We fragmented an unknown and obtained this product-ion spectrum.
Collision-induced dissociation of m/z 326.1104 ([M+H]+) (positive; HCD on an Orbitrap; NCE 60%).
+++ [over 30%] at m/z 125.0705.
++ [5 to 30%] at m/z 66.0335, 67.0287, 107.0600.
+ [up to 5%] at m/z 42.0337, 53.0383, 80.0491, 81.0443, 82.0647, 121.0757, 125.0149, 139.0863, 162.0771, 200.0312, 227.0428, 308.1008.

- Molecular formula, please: C15H14F3N3O2
- Elucidated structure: COc1ccc(C(F)(F)F)cc1NC(=O)c1nc(C)cc(C)n1
